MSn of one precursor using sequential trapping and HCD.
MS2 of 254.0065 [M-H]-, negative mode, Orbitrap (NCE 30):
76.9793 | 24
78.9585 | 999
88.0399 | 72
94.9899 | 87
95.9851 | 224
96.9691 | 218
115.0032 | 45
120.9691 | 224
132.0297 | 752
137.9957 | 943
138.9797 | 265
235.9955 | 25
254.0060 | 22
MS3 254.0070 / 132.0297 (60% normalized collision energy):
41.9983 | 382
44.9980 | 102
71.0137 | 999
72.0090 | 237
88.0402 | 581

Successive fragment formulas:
C6H9NO8P-, minus C2H3O4P gives C4H6NO4-
{"formula": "C6H10NO8P", "class": "Amino acids, peptides, and analogues", "name": "Sparfosic acid", "smiles": "O=C(O)CC(NC(=O)CP(=O)(O)O)C(=O)O", "reported_from": "Arabidopsis thaliana"}
